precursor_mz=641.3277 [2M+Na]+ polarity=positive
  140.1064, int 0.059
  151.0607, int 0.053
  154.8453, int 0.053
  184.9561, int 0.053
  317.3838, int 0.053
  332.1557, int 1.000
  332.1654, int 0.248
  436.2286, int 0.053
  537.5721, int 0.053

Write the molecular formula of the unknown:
C15H23N3O4
How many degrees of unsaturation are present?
6
Output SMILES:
Cc1nnc(COC2CN(C(=O)CC3CCCCC3O)C2)o1
Instrument:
Bruker timsTOF Pro 2
Energy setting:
40 eV
Collision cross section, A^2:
232.8
